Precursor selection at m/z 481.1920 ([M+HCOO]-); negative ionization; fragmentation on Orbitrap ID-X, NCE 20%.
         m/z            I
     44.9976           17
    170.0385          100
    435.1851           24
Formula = C24H28N4O2S
Fragments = 435.1851 C24H27N4O2S-
Neutral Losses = CH2O2 (formic acid from the adduct) to 435.1851
Smiles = CC(C)c1ccc(C(=O)NC(Cc2ccccc2)c2nnc(N3CCSCC3)o2)cc1
